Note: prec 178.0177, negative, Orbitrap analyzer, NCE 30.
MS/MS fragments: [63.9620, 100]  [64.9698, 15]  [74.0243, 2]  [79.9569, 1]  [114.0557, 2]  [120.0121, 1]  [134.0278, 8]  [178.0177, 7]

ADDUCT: [M-H]-
FORMULA: C5H9NO4S
SMILES: O=S1(=O)CCCN1CC(=O)O
